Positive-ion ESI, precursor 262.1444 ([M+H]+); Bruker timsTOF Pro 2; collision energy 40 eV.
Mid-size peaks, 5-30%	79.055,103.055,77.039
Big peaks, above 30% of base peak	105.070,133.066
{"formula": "C15H19NO3", "smiles": "Cc1cccc(C(=O)N(CC(=O)O)CC2CC2)c1C"}
